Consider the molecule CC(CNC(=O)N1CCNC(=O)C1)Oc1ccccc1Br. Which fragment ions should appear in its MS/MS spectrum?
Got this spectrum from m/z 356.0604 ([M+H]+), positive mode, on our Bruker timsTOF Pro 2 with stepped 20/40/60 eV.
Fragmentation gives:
70.0297 ... 0.02 | 73.0767 ... 0.08 |
99.0559 ... 0.76 | 101.0717 ... 0.07 |
127.0508 ... 0.09 | 127.0873 ... 0.03 |
139.0870 ... 0.16 | 156.1140 ... 0.10 |
167.0825 ... 0.05 | 184.1086 ... 1.00 |
356.0620 ... 0.08
CCS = 173.7
